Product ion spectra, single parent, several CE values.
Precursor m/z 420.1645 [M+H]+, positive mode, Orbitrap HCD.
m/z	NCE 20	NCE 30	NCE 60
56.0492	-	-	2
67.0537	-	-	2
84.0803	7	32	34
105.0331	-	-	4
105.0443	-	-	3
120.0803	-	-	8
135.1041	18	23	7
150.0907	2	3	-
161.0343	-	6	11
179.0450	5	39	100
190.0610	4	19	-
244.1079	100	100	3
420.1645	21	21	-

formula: C20H20F3N5O2
smiles: CN(c1ncccc1C(F)(F)F)C1CCCN(C(=O)c2cc(-c3ccco3)[nH]n2)C1
